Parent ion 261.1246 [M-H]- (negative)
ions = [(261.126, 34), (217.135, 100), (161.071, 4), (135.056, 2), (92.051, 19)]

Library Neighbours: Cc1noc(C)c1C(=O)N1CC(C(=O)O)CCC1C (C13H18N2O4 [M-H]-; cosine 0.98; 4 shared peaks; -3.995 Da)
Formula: C14H18N2O3
Fragments: 217.135 C13H17N2O-; 161.071 C9H9N2O-; 92.051 C6H6N-
Smiles: Cc1cncc(C(=O)N2CC(C(=O)O)CCC2C)c1
Name: 6-methyl-1-(5-methylpyridine-3-carbonyl)piperidine-3-carboxylic acid
Instrument: Bruker timsTOF Pro 2
Collision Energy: stepped 20/40/60 eV
Ccs: 164.8
